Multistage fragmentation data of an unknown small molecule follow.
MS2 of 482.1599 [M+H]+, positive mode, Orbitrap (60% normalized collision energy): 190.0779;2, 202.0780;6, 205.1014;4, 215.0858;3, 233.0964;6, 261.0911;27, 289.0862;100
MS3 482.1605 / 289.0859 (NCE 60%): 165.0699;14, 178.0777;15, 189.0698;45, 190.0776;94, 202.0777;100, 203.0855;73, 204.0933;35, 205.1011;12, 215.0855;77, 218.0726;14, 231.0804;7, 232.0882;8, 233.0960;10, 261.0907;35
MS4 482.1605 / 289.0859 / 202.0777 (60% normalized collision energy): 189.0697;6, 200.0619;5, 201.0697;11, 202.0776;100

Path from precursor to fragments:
C29H24NO6+, minus C10H11NO3 gives C19H13O3+
Q: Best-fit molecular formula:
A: C29H23NO6
Q: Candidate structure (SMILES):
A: Cc1c(CC(=O)NC(Cc2ccccc2)C(=O)O)c(=O)oc2cc3occ(-c4ccccc4)c3cc12
Q: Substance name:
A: EiM07-29223
